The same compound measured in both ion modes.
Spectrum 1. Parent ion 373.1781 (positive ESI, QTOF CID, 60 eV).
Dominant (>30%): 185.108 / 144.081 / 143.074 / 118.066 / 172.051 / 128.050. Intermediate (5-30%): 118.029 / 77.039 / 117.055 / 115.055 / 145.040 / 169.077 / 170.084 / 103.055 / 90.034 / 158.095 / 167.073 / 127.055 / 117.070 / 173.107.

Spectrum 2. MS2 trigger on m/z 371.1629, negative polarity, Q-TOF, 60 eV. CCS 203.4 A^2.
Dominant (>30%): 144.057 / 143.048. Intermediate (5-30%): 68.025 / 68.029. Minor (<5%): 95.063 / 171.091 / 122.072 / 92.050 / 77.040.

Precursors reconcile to 372.1708 from 373.1781 as [M+H]+; 372.1702 from 371.1629 as [M-H]-.
Question: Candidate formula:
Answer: C21H20N6O
Question: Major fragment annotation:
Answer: from the [M-H]- precursor, 171.091 C11H11N2-; 144.057 C8H6N3-; 122.072 C6H8N3-; 95.063 C5H7N2-; 68.025 C2H2N3-
Question: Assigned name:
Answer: N-[(3,5-dimethyl-1-phenyl-1H-pyrazol-4-yl)methyl]-4-(1H-1,2,4-triazol-1-yl)benzamide
Question: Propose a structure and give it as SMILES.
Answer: Cc1nn(-c2ccccc2)c(C)c1CNC(=O)c1ccc(-n2cncn2)cc1
